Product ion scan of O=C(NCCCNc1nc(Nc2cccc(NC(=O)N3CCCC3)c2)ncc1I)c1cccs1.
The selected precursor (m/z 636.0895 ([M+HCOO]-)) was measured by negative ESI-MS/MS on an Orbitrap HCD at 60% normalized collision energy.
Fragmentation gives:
big peaks, >30% at m/z 126.9045 [I-] 392.0002.
mid-size peaks, 5-30% at m/z 82.9956 [C4H3S-] 158.0355 224.0568 252.0880 363.9685.
small peaks, <5% at m/z 351.9688 377.9828.
